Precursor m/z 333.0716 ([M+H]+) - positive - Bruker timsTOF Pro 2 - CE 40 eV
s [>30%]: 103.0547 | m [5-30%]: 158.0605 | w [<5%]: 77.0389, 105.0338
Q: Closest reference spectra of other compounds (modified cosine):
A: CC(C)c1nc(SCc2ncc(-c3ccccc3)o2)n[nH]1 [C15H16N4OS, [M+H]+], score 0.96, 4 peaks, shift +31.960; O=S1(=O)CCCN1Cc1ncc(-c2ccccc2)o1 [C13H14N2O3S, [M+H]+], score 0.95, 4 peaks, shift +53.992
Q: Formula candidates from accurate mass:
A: C16H13FN2O3S (+3.7 ppm), C8H18ClFN6OS2 (-3.9 ppm), C13H18Cl2N4S (+4.2 ppm); 101 CHNOPSFCl formulas within 10 ppm
Q: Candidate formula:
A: C16H13FN2O3S
Q: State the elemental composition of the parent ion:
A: C16H14FN2O3S+
Q: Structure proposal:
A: O=S(=O)(NCc1ncc(-c2ccccc2)o1)c1ccccc1F
